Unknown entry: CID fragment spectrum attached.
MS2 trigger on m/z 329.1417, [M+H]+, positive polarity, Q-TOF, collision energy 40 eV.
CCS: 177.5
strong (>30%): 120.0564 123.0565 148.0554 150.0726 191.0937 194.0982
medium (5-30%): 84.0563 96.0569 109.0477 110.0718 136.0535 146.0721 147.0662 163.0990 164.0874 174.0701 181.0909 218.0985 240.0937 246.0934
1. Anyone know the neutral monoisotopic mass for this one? 328.1336
2. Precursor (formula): C17H18FN4O2+
3. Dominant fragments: 194.0982 C11H13FNO+, 150.0726 C9H9FN+, 148.0554 C9H7FN+
4. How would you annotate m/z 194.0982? C11H13FNO+
5. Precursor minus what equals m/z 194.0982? C6H5N3O
6. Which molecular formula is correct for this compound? C17H17FN4O2
7. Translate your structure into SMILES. O=c1cc(CN2CCOC(c3ccccc3F)C2)[nH]c2ccnn12
8. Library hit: 5-{[2-(2-fluorophenyl)morpholin-4-yl]methyl}-4H,7H-pyrazolo[1,5-a]pyrimidin-7-one
